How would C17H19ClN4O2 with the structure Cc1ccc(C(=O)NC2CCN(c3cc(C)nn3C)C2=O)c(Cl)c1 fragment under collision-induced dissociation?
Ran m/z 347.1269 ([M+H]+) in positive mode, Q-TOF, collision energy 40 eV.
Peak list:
high (> 30 %): m/z 124.0876
mid (5–30 %): m/z 150.1031,152.1187,153.0106
low (≤ 5 %): m/z 83.0612,95.0611,96.0688,125.0157,139.0314,168.1137
